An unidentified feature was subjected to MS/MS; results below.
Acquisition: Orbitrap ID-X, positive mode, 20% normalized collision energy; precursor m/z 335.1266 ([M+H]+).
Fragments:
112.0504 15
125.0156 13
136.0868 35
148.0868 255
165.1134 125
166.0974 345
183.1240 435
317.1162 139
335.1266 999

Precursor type [M+H]+; M(neutral) = 335.1266 - 1.0073 = 334.1193 Da.
The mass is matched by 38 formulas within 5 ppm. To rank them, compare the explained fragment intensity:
C15H19N4O3P -0.5 ppm, 100%
C16H19ClN4O2 -1.0 ppm, 100%
C11H16F2N6O4 -2.4 ppm, 100%
C9H16ClFN10O +3.6 ppm, 100%
C12H20FN4O4P -3.9 ppm, 100%
While C16H19ClN4O2 and C15H19N4O3P explain an equal share of the peaks, the assignment goes to C16H19ClN4O2 (-1.0 ppm, RDBE 9).
Main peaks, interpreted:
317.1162 C16H18ClN4O+, loss of water (H2O)
183.1240 C8H15N4O+, loss of C8H5ClO
166.0974 C8H12N3O+, loss of C8H8ClNO
165.1134 C8H13N4+, loss of C8H7ClO2
148.0868 C8H10N3+, loss of C8H10ClNO2
136.0868 C7H10N3+, loss of C9H10ClNO2
Substructure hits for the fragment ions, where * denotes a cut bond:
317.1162 *C(CCC(*)c1n[nH]c(C)n1)CNC(=O)Cc1ccccc1Cl
183.1240 *NCC1CCC(c2n[nH]c(C)n2)O1
166.0974 *CC1CCC(c2n[nH]c(C)n2)O1
Conclusion: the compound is Cc1nc(C2CCC(CNC(=O)Cc3ccccc3Cl)O2)n[nH]1, formula C16H19ClN4O2.
